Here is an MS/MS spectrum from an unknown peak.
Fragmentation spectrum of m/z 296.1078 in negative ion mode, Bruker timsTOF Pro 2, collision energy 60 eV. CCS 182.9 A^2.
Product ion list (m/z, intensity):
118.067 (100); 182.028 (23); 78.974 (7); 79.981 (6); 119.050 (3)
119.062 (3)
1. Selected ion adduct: [M-H]-
2. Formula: C13H19N3O3S
3. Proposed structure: CC(NC(=O)N1CCCC1)c1ccc(S(N)(=O)=O)cc1
4. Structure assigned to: N-[1-(4-sulfamoylphenyl)ethyl]pyrrolidine-1-carboxamide
